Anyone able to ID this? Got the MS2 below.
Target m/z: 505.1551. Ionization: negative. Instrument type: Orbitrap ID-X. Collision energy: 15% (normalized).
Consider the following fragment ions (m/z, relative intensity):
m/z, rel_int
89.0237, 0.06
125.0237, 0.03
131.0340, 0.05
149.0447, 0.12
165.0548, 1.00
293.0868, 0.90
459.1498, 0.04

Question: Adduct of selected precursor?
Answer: [M+HCOO]-
Question: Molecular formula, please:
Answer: C20H28O12
Question: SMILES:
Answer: COc1ccc(C(C)=O)c(OC2OC(COC3OCC(O)C(O)C3O)C(O)C(O)C2O)c1
Question: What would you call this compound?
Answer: Paeonolide
